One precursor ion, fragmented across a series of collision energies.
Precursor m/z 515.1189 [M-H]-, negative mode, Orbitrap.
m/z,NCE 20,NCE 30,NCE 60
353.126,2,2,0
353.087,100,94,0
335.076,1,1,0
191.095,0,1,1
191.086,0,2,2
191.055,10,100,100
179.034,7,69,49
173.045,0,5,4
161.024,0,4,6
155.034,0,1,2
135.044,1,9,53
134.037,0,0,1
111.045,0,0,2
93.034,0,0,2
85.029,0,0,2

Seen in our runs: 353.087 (C16H17O9-) tops the low-energy scan, 191.055 (C7H11O6-) tops the high-energy scan.
Formula	C25H24O12
Np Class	Shikimates and Phenylpropanoids > Phenylpropanoids (C6-C3)
Smiles	O=C(C=Cc1ccc(O)c(O)c1)OC1CC(O)(C(=O)O)CC(OC(=O)C=Cc2ccc(O)c(O)c2)C1O
Name	Dicaffeoylquinic acid
